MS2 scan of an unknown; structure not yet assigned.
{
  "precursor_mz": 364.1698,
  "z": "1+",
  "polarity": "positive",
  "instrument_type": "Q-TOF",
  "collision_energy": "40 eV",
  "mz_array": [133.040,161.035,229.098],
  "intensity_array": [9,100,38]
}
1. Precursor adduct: [M+H]+
2. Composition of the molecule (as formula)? C18H25N3O3S
3. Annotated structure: C(=O)(NC(C)C(CO)SC)c1ccc2c(c1)[nH]c(=O)n2C1CCCC1
